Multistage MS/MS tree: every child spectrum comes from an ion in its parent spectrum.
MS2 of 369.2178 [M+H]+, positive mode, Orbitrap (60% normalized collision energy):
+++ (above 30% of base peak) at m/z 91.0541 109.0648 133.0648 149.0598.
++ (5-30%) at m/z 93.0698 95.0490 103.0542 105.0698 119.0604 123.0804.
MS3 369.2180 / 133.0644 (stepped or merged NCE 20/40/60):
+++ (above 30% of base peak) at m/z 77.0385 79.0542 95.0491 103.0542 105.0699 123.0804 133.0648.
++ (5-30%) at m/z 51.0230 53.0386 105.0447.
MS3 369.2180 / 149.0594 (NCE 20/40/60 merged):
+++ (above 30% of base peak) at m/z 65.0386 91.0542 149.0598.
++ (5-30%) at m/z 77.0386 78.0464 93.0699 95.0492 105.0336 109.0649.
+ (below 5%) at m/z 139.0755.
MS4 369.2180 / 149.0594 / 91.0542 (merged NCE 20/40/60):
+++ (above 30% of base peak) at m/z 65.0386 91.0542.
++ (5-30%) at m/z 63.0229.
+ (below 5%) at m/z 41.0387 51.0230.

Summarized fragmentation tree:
C22H29N2O3+, minus C13H20N2O2 gives C9H9O+
C22H29N2O3+, minus C13H20N2O gives C9H9O2+, minus C2H2O2 gives C7H7+
1. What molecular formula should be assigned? C22H28N2O3
2. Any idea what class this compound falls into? Benzene and substituted derivatives / Benzoic acids and derivatives
3. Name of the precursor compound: Methoxyfenozide
4. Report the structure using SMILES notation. COc1cccc(C(=O)NN(C(=O)c2cc(C)cc(C)c2)C(C)(C)C)c1C
